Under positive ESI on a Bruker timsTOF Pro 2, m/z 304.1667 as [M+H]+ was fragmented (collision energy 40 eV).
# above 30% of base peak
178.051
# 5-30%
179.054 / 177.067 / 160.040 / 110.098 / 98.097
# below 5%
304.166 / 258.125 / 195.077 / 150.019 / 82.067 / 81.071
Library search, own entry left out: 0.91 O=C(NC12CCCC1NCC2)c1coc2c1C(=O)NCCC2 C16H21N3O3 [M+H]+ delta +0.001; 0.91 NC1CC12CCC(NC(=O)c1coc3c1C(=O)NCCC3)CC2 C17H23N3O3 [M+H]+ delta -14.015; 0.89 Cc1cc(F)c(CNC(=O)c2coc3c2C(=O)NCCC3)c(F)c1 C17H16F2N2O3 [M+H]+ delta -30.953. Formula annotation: C16H21N3O3. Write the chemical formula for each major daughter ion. 178.051 C9H8NO3+, 160.040 C9H6NO2+, 110.098 C7H12N+. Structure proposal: O=C(NC1CCNC12CCC2)c1coc2c1C(=O)NCCC2.
